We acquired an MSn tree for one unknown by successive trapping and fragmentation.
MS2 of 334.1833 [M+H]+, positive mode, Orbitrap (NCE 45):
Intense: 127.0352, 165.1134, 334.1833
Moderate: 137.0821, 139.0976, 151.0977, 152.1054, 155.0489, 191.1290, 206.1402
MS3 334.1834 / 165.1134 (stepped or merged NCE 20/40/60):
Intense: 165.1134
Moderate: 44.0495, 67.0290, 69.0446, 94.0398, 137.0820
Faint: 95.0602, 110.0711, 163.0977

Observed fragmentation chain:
C17H22F2N5+, minus C9H9F2N gives C8H13N4+
{"formula": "C17H21F2N5", "smiles": "CCNc1nccc(N2CCN(Cc3ccc(F)cc3F)CC2)n1", "name": "4-{4-[(2,4-difluorophenyl)methyl]piperazin-1-yl}-N-ethylpyrimidin-2-amine"}
